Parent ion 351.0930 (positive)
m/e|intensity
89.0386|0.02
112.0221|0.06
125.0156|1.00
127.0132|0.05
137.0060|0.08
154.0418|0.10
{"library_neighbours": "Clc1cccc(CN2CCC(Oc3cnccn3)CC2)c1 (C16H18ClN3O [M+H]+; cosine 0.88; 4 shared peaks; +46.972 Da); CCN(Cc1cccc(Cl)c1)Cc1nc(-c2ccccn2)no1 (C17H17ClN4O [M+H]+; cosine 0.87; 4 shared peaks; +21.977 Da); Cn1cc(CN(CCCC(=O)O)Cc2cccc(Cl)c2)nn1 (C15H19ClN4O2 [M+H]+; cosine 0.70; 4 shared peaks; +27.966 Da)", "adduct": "[M+H]+", "formula": "C17H19ClN2O2S", "fragments": "154.0418 C8H9ClN+; 137.0060 C7H5OS+; 125.0156 C7H6Cl+", "diagnostic_ions": "125.0156 = chlorobenzyl", "groups": "amide; benzene ring; thiophene; aryl chloride", "smiles": "CC(=O)NC(CC(=O)N(C)Cc1cccc(Cl)c1)c1cccs1", "name": "N-[(3-chlorophenyl)methyl]-3-acetamido-N-methyl-3-(thiophen-2-yl)propanamide", "instrument": "Bruker timsTOF Pro 2", "collision_energy": "40 eV", "ccs": "183.2"}
